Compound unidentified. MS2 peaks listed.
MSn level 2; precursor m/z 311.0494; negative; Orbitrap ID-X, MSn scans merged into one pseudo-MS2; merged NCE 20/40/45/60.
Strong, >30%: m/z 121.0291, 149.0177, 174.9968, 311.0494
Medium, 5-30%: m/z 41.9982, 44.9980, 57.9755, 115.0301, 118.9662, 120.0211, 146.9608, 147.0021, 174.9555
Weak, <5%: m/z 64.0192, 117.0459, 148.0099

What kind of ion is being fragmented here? [M-H]-
State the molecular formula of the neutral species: C16H12N2O3S
Translate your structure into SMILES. COC(=O)c1ccc(C(=O)Nc2ccc3scnc3c2)cc1
